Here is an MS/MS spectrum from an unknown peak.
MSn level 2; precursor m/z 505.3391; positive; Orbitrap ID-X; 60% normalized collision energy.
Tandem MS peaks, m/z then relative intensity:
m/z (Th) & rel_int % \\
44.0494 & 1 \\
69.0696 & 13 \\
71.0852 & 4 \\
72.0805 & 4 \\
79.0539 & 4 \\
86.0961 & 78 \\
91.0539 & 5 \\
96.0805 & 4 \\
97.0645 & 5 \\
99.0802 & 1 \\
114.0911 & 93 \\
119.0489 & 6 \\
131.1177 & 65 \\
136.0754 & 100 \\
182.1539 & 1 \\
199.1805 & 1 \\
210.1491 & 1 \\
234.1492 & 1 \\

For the [M+H]+ case the neutral comes to 505.3391 - 1.0073 = 504.3318 Da.
Mass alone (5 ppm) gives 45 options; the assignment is C27H44N4O5, error +1.3 ppm, RDBE 8.
My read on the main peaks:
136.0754 C8H10NO+, loss of C19H35N3O4; tyrosine immonium
131.1177 C6H15N2O+, loss of C21H30N2O4
114.0911 C6H12NO+, loss of C21H33N3O4
86.0961 C5H12N+, loss of C22H33N3O5; leucine/isoleucine immonium
69.0696 C5H9+, loss of C22H36N4O5
Fragment-to-structure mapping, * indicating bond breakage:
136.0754 *NC(*)Cc1ccc(O)cc1
131.1177 *NCCCCCC(N)=O
69.0696 *CCCCC
Which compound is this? dihexa, C27H44N4O5, SMILES CCCCCC(=O)NC(Cc1ccc(O)cc1)C(=O)NC(C(=O)NCCCCCC(N)=O)C(C)CC.
